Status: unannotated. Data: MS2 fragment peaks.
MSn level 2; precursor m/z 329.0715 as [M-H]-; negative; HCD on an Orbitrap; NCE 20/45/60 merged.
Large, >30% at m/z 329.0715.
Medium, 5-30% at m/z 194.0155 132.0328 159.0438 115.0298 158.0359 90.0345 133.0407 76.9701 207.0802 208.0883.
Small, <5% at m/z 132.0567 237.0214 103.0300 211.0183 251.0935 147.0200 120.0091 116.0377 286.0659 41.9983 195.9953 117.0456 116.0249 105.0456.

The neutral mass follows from [M-H]- as 329.0715 + 1.0073 = 330.0788 Da.
Of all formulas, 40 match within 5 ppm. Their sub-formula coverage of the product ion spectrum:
C15H14N4O3S +0.3 ppm, 93%
C12H15FN4O4S -3.1 ppm, 86%
C9H15N8O2PS +3.5 ppm, 84%
C10H9F3N8O2 -3.9 ppm, 73%
Fragment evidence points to C15H14N4O3S; deviation +0.3 ppm, 11 rings plus double bonds.
Observed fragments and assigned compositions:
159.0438 C8H5N3O-, loss of C7H8NO2S
158.0359 C8H4N3O-, loss of C7H9NO2S
115.0298 C7H3N2-, loss of C8H10N2O3S
90.0345 C6H4N-, loss of C9H9N3O3S
76.9701 CHO2S-, loss of C14H12N4O
Cleavage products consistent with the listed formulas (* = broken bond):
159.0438 *c1nc(Cc2cccnc2)no1
158.0359 *c1nc(Cc2cccnc2)no1
90.0345 *Cc1cccnc1
76.9701 *S(C)(=O)=O
Conclusion: N-(4-{3-[(pyridin-3-yl)methyl]-1,2,4-oxadiazol-5-yl}phenyl)methanesulfonamide, C15H14N4O3S, O=S(C)(=O)Nc1ccc(-c2nc(Cc3cccnc3)no2)cc1.
